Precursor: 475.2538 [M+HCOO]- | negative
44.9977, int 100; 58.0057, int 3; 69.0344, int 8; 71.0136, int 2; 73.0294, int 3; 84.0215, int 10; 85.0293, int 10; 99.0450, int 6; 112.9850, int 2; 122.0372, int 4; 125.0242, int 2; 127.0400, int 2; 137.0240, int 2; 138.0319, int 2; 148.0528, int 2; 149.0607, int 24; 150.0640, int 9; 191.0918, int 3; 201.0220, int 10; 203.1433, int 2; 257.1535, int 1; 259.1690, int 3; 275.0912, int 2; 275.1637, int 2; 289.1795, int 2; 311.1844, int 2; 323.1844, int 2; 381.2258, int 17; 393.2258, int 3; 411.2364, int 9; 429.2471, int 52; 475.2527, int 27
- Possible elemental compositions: C17H39ClN4O6 (-0.5 ppm), C23H39FO4S (+0.7 ppm), C22H38O8 (-2.5 ppm), C24H40F2S2 (+3.8 ppm); 36 CHNOPSFCl formulas within 5 ppm
- What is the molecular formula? C22H38O8
- Fragment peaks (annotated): 429.2471 C22H37O8-; 411.2364 C22H35O7-; 381.2258 C21H33O6-; 149.0607 C9H9O2-; 85.0293 C4H5O2-; 84.0215 C4H4O2-; 69.0344 C4H5O-; 44.9977 CHO2-
- Based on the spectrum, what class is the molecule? Organooxygen compounds / Carbohydrates and carbohydrate conjugates
- Elucidated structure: COC1OC(OC)C(O)(CCC2(C)C(C)CCC3(C)C2CC(O)C(O)C32CO2)C1O
- Instrument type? Orbitrap ID-X, MSn scans merged into one pseudo-MS2
- Collision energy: NCE 20/30/40/60 merged
